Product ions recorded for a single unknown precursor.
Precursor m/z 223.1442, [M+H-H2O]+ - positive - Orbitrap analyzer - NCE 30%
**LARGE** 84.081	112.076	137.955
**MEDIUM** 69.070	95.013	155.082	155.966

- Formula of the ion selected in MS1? C12H19N2O2+
- Looking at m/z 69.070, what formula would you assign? C5H9+
- Which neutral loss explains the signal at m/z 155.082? C5H8
- State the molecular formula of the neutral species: C12H20N2O3
- Rings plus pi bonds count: 4
- Identify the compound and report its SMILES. O=C(O)C1CCCN(C(=O)NC2CCCC2)C1
- Name: 1-(cyclopentylcarbamoyl)piperidine-3-carboxylic acid
